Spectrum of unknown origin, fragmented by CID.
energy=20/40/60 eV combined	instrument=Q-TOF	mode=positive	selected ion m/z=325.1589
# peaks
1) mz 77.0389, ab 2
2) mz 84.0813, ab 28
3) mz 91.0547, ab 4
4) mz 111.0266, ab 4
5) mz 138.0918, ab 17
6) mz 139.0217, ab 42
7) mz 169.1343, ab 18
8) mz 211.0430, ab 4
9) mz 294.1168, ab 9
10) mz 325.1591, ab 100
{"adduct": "[M+H]+", "precursor_ion": "C16H25N2O3S+", "formula": "C16H24N2O3S", "rdbe": "6", "groups": "amide, secondary amine, benzene ring, piperidine", "smiles": "CNC1CCCN(C(=O)CCS(=O)(=O)c2ccc(C)cc2)C1"}
